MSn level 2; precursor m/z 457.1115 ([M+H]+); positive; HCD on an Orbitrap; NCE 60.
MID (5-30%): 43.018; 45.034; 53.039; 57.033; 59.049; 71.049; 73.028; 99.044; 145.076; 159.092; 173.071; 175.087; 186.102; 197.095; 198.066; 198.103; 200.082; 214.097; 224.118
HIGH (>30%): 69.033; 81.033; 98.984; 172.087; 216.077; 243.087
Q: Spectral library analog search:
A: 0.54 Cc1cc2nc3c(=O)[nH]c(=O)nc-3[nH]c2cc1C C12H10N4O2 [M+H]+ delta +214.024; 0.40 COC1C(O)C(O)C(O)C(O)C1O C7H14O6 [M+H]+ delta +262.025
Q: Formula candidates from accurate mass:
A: C13H22Cl2N8O6 (+0.6 ppm), C17H21N4O9P (-0.9 ppm), C21H18F5N2O2P (+3.5 ppm), C15H20F3N4O7P (+4.5 ppm), C20H14F6N4O2 (+4.7 ppm); 187 CHNOPSFCl formulas within 5 ppm
Q: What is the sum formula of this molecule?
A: C17H21N4O9P
Q: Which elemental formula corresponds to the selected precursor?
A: C17H22N4O9P+
Q: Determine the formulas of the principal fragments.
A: 243.087 C12H11N4O2+, 98.984 H4O4P+, 81.033 C5H5O+, 69.033 C4H5O+, 45.034 C2H5O+
Q: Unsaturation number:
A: 10
Q: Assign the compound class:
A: Nucleosides, nucleotides, and analogues > Flavin nucleotides
Q: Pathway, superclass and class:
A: Alkaloids / Pseudoalkaloids
Q: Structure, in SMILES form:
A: Cc1cc2nc3c(=O)[nH]c(=O)nc-3n(CC(O)C(O)C(O)COP(=O)(O)O)c2cc1C
Q: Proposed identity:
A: flavin mononucleotide
Q: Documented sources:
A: Homo sapiens
